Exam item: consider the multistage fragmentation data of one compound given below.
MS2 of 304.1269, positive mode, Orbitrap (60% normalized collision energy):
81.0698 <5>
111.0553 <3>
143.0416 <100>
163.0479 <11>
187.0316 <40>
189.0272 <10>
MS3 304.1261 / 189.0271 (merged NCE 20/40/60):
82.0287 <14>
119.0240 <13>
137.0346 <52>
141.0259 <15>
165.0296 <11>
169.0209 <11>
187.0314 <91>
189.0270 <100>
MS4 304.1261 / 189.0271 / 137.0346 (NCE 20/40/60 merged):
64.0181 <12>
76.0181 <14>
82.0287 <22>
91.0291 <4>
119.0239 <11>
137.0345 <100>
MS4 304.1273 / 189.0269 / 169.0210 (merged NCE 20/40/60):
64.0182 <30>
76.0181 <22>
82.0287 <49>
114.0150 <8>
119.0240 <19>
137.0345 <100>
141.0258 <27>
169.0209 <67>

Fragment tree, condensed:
C13H17F3N3O2+, minus C6H13NO gives C7H4F3N2O+, minus FH gives C7H3F2N2O+
adduct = [M+H]+
formula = C13H16F3N3O2
smiles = O=C(Nc1ccc(C(F)(F)F)nc1)NC1(CO)CCCC1
